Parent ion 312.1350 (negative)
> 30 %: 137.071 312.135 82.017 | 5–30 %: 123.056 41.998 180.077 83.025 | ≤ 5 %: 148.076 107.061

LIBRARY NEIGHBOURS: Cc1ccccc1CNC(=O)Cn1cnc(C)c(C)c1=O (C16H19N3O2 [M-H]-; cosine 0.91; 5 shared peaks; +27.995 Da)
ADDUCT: [M-H]-
NEUTRAL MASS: 313.1426
CANDIDATE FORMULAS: C17H19N3O3 (-1.2 ppm), C11H25Cl2N5O (-4.3 ppm), C17H22ClF2N (+4.4 ppm); 18 CHNOPSFCl formulas within 5 ppm
FORMULA: C17H19N3O3
PRECURSOR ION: C17H18N3O3-
FRAGMENTS: 180.077 C8H10N3O2-; 148.076 C9H10NO-; 137.071 C7H9N2O-; 123.056 C6H7N2O-; 107.061 C6H7N2-; 41.998 CNO-
GROUPS: amide; benzene ring; pyrimidine
SMILES: Cc1ncn(CC(=O)NCC2COc3ccccc32)c(=O)c1C
INSTRUMENT: Orbitrap ID-X
COLLISION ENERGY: NCE 20/30/60 merged
